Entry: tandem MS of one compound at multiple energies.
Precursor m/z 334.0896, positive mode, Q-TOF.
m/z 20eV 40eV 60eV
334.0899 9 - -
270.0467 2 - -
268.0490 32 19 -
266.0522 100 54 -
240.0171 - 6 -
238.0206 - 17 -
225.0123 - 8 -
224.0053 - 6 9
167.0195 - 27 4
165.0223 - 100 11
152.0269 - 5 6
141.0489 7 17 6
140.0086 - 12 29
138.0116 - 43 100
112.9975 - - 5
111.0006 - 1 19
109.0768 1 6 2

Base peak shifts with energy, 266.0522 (C12H13ClN3S+) first, then 138.0116 (C5H4N3S+) at the top of the ramp.
Which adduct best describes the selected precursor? [M+H]+. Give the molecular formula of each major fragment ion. 266.0522 C12H13ClN3S+, 238.0206 C10H9ClN3S+, 141.0489 C6H9N2S+, 138.0116 C5H4N3S+, 111.0006 C4H3N2S+. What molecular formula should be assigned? C15H16ClN5S. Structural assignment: Cn1c(SCCCn2ccnc2)nnc1-c1cccc(Cl)c1.
